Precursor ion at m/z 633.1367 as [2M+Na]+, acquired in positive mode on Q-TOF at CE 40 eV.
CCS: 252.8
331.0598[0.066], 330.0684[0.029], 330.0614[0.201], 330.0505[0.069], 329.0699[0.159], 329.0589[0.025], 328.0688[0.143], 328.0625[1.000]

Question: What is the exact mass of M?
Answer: 305.0731
Question: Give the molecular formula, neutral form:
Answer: C15H13ClFN3O
